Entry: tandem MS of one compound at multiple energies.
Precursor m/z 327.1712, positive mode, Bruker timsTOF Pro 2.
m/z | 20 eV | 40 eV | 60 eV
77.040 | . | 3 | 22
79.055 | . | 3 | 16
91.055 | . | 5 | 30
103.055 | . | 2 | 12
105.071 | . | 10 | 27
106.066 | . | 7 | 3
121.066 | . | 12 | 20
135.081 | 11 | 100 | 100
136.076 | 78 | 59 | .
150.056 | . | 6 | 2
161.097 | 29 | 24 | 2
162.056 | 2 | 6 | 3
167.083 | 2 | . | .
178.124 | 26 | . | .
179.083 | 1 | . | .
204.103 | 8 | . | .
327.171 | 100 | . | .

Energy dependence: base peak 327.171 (C19H23N2O3+) at low CE -> 135.081 (C9H11O+) at high CE.
Ion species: [M+H]+
What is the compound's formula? C19H22N2O3
Output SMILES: COc1cccc(NC(=O)N2CCCc3cc(OC)ccc3C2)c1
Title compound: 7-methoxy-N-(3-methoxyphenyl)-2,3,4,5-tetrahydro-1H-2-benzazepine-2-carboxamide
